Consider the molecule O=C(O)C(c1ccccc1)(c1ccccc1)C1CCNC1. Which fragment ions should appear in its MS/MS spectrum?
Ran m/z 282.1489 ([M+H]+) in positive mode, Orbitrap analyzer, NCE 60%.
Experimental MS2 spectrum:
167.0856 100 C13H11+
129.0699 51 C10H9+
91.0542 47 C7H7+
165.0701 14 C13H9+
152.0621 12 C12H8+
128.0621 7 C10H8+
68.0494 6 C4H6N+
69.0572 6 C4H7N+
